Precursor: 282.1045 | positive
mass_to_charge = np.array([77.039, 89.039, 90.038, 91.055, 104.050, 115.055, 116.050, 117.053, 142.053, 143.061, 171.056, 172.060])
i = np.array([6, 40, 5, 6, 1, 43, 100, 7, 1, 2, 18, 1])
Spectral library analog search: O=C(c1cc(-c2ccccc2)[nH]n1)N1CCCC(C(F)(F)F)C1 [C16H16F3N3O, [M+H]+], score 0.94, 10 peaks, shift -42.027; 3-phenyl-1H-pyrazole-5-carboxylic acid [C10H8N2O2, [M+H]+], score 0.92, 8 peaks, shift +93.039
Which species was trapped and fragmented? [M+H]+
Monoisotopic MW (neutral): 281.0964
Which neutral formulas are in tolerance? C5H15ClF3N7O (-2.3 ppm), C16H12FN3O (+2.8 ppm), C14H17FNO2P (-3.1 ppm), C8H16FN5O3S (+5.1 ppm), C11H12F5N3 (+7.4 ppm); 25 CHNOPSFCl formulas within 10 ppm
Molecular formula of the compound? C16H12FN3O
Proposed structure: O=C(Nc1ccccc1F)c1cc(-c2ccccc2)[nH]n1
MS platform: Bruker timsTOF Pro 2
Which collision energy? 60 eV
Collision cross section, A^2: 164.4
